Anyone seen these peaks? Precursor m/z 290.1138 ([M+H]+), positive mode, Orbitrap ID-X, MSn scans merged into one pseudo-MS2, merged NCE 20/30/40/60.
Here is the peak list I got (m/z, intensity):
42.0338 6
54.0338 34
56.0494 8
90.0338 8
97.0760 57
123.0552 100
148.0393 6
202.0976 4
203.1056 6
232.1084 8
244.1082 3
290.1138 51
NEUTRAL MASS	289.1063
FORMULA	C14H15N3O4
RDBE	9
SMILES	Cc1cc(C(=O)Nc2cccc(OCC(=O)O)c2)n(C)n1
